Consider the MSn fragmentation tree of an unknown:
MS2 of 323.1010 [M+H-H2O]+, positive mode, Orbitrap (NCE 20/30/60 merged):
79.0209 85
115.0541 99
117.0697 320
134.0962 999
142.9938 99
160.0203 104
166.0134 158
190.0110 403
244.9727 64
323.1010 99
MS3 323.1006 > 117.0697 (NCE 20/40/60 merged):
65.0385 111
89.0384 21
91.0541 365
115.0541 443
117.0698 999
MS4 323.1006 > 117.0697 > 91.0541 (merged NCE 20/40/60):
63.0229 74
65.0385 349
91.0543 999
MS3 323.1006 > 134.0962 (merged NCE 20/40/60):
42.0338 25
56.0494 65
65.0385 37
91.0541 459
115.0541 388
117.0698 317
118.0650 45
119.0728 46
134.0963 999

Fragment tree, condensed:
C16H14F3N2O2+ -(C7H5F3N2O2)-> C9H9+ -(C2H2)-> C7H7+
C16H14F3N2O2+ -(C7H2F3NO2)-> C9H12N+
Molecular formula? C16H15F3N2O3. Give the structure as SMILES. FC(F)(F)c1cc(C(=O)NCC(C)(O)c2ccccc2)c[nH]c1=O.
